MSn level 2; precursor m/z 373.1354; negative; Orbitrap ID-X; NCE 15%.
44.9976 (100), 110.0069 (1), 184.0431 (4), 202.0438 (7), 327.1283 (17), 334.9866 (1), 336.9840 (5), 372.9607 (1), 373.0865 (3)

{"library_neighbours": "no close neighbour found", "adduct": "[M+HCOO]-", "candidate_formulas": "C14H21FN4O2S (+0.8 ppm), C9H16F4N8O (-3.4 ppm), C17H20N4OS (+4.3 ppm); 24 CHNOPSFCl formulas within 5 ppm", "formula": "C17H20N4OS", "rdbe": "10"}
